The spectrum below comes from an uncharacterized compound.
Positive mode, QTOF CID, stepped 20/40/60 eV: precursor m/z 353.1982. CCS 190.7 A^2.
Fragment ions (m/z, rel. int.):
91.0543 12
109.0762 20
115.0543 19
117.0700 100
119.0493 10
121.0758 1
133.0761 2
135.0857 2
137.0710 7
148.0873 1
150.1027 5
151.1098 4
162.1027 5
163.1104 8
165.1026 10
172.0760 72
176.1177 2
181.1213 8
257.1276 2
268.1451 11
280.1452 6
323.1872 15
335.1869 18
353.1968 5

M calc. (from [M+H]+): 353.1982 - 1.0073 = 352.1909 Da
Filtering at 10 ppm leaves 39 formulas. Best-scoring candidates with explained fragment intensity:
C20H24N4O2 +2.8 ppm, 97%
C15H25ClN8 +5.3 ppm, 83%
C13H21FN10O +7.2 ppm, 88%
The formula C20H24N4O2 best accounts for the observed fragments, at +2.8 ppm and RDBE 11.
Interpreting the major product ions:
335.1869 C20H23N4O+, loss of water (H2O)
323.1872 C19H23N4O+, loss of formaldehyde (CH2O)
172.0760 C11H10NO+, loss of C9H15N3O
165.1026 C9H13N2O+, loss of C11H12N2O
137.0710 C7H9N2O+, loss of C13H16N2O
109.0762 C6H9N2+, loss of C14H16N2O2
91.0543 C7H7+, loss of C13H18N4O2
Annotated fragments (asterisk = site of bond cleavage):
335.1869 *CCC(NCc1ncc(-c2ccc(C)cc2)o1)C(*)c1cnn(C)c1C
323.1872 *CC(NCc1ncc(-c2ccc(C)cc2)o1)C(*)c1cnn(C)c1C
172.0760 *Cc1ncc(-c2ccc(C)cc2)o1
165.1026 *C1CCOC1c1cnn(C)c1C
The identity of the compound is Cc1ccc(-c2cnc(CNC3CCOC3c3cnn(C)c3C)o2)cc1, formula C20H24N4O2.
